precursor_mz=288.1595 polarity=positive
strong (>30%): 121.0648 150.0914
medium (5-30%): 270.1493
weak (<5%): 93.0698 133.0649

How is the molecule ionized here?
[M+H]+
Possible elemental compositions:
C8H23FN5O3P (-0.1 ppm), C17H21NO3 (+0.3 ppm), C7H19F2N7O3 (+1.7 ppm); 11 CHNOPSFCl formulas within 5 ppm
Formula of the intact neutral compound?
C17H21NO3
NEUTRAL_LOSSES:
H2O (water) to 270.1493
Class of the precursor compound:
Phenethylamines
What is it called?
ritodrine
Annotation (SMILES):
CC(NCCc1ccc(O)cc1)C(O)c1ccc(O)cc1
Instrument:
Orbitrap ID-X
CE:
NCE 30
